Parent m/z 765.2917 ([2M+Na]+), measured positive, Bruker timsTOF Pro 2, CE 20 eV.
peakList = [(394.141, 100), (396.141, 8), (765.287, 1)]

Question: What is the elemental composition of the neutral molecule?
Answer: C16H25N3O5S
